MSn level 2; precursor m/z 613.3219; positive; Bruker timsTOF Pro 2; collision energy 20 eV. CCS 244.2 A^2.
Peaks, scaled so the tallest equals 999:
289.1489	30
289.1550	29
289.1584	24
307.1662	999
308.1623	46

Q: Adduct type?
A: [2M+H]+
Q: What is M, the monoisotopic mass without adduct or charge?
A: 306.1580
Q: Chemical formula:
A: C16H22N2O4
Q: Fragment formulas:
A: 307.1662 C16H23N2O4+
Q: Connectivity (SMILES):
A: CC(C)C(=O)Nc1ccc(NC(=O)CC(C)(C)C(=O)O)cc1
Q: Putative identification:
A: 2,2-dimethyl-3-{[4-(2-methylpropanamido)phenyl]carbamoyl}propanoic acid
